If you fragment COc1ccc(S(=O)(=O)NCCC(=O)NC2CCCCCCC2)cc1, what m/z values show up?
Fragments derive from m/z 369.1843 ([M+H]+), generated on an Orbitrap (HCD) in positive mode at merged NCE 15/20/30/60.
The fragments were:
BIG PEAKS (>30%) at m/z 69.070 [C5H9+], 125.059, 135.055, 171.011 [C7H7O3S+], 200.037 [C8H10NO3S+], 242.048 [C10H12NO4S+], 259.075 [C10H15N2O4S+], 369.184 [C18H29N2O4S+].
